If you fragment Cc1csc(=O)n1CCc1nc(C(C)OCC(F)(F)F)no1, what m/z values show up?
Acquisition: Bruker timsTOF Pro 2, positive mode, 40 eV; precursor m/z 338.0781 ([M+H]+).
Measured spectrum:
[83.011, 3] = C2H2F3+
[88.022, 2] = C3H6NS+
[116.017, 56] = C4H6NOS+
[123.056, 100] = C6H7N2O+
[127.037, 53] = C4H6F3O+
[170.028, 2]
